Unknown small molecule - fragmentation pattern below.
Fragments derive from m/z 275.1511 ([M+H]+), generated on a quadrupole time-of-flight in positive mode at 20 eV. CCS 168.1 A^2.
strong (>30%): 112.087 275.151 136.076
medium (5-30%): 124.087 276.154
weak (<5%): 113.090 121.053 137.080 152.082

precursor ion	C14H19N4O2+
formula	C14H18N4O2
rdbe	8
groups	amide; methoxy; aniline nitrogen; benzene ring; pyrazole
smiles	c1(C)cc(NC(=O)CNc2ccccc2OC)n(C)n1
